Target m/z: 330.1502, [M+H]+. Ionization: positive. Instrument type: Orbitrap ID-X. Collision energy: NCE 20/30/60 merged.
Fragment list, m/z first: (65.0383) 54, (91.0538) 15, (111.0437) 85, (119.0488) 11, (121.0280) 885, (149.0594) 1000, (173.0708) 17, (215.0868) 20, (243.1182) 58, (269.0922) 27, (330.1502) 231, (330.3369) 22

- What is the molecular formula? C19H20FNO3
- Suggested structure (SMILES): CCOc1ccc(C(=O)N2CCOC(c3cccc(F)c3)C2)cc1
